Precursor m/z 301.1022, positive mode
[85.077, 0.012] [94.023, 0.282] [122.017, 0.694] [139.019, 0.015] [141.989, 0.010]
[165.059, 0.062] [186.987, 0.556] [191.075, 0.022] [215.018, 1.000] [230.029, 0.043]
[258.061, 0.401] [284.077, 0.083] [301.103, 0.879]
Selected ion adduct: [M+H]+
Monoisotopic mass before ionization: 300.0944
What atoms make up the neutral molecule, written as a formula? C13H17FN2O3S
Annotate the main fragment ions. 215.018 C9H8FO3S+; 186.987 C7H4FO3S+; 122.017 C7H3FO+
Identify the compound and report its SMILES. c1(F)ccc(S(=O)(=O)CC)cc1C(=O)N1CCNCC1
Instrument: Bruker timsTOF Pro 2
Collision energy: stepped 20/40/60 eV
CCS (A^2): 194.3
